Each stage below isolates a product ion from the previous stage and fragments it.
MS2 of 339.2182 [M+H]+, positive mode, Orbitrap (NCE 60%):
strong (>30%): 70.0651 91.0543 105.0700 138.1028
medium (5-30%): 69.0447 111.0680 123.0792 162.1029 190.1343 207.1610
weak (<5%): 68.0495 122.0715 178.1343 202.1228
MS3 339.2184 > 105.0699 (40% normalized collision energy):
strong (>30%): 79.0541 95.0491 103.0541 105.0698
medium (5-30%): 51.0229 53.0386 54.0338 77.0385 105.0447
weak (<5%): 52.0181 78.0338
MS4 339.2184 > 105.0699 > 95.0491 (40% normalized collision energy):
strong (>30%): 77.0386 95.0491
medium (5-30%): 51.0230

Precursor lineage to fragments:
C20H27N4O+ -(C12H18N4O)-> C8H9+
Q: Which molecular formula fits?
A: C20H26N4O
Q: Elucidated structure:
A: CC(C)c1nccc(NC2CCN(C(=O)CCc3ccccc3)C2)n1
